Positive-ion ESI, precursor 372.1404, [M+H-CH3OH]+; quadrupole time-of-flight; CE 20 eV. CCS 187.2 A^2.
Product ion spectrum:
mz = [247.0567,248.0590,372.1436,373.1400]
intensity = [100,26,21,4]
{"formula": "C22H23F2NO4", "fragments": "247.0567 C14H9F2O2+", "smiles": "COC(=O)C(C)CN(C(=O)c1ccc(-c2ccc(OC)cc2F)cc1F)C1CC1"}
